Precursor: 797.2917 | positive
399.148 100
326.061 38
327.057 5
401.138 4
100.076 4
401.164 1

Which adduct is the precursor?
[2M+H]+
Empirical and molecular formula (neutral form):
C20H22N4O3S
Any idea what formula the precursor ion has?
C40H45N8O6S2+
How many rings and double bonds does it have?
12
Detected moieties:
amide, sulfone, aniline nitrogen, benzene ring, pyrimidine
Structure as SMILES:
CCN(CC)C(=O)c1ccc(Nc2ncnc3ccc(S(C)(=O)=O)cc23)cc1
What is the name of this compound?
N,N-diethyl-4-[(6-methanesulfonylquinazolin-4-yl)amino]benzamide
Instrument:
Bruker timsTOF Pro 2
Collision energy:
60 eV
Collision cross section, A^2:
275.2
